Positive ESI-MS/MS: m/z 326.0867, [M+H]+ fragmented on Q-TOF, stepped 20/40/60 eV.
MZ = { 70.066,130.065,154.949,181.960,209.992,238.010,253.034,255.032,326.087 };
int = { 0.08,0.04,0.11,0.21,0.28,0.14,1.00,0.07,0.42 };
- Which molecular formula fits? C14H20BrN3O
- Report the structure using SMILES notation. C1CN(c2cccc(Br)c2)CCN1CCC(=O)NC
